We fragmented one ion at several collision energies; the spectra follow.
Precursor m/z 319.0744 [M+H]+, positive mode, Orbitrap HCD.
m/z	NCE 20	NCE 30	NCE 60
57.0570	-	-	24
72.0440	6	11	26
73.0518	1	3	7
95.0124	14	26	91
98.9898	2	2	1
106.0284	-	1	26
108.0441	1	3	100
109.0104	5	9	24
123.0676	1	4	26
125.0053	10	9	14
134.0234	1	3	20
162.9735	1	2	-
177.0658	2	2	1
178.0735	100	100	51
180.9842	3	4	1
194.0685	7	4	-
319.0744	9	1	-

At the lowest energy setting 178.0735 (C9H10N2O2+) is the base peak; at the highest, 108.0441 (C6H6NO+) is.
1. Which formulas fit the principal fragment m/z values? 178.0735 C9H10N2O2+, 134.0234 C7H4NO2+, 125.0053 C6H5OS+, 108.0441 C6H6NO+, 106.0284 C6H4NO+
2. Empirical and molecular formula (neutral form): C15H14N2O4S
3. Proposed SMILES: CN(C)c1oc(-c2ccco2)nc1S(=O)(=O)c1ccccc1
